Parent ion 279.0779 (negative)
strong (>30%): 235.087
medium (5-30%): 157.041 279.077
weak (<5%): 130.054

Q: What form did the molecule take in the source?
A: [M-H]-
Q: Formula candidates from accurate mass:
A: C16H12N2O3 (+1.4 ppm), C10H17ClN2O5 (+9.2 ppm), C12H18ClFO4 (-9.2 ppm); 36 CHNOPSFCl formulas within 10 ppm
Q: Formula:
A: C16H12N2O3
Q: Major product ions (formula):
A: 235.087 C15H11N2O-, 157.041 C9H5N2O-, 130.054 C8H6N2-
Q: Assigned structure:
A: O=C(O)c1cccc(C(=O)Nc2ccc3[nH]ccc3c2)c1
Q: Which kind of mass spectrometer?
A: Bruker timsTOF Pro 2
Q: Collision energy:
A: stepped 20/40/60 eV
Q: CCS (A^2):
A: 177.1
